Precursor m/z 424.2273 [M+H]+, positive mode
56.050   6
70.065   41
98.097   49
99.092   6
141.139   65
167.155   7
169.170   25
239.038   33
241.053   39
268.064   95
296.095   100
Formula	C24H30ClN5
Fragments	296.095 C17H15ClN3+, 268.064 C15H11ClN3+, 141.139 C8H17N2+, 98.097 C6H12N+, 70.065 C4H8N+
Smiles	CCCN1CCN(CCCNc2nc(-c3ccc(Cl)cc3)nc3ccccc23)CC1
Name	2-(4-chlorophenyl)-N-[3-(4-propylpiperazin-1-yl)propyl]quinazolin-4-amine
Instrument	Orbitrap ID-X
Collision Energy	NCE 60%
